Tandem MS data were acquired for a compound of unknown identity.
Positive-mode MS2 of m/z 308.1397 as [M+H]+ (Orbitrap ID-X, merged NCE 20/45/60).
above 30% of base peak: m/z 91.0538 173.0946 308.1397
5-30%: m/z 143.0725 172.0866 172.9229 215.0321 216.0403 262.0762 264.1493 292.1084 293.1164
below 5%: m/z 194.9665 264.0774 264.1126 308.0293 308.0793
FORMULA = C18H17N3O2
GROUPS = phenol, methoxy, aniline nitrogen, benzene ring, pyrazole
SMILES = COc1cc(O)ccc1C1Nc2ccccc2-c2cc(C)nn21
NAME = 3-methoxy-4-(2-methyl-5,6-dihydropyrazolo[1,5-c]quinazolin-5-yl)phenol
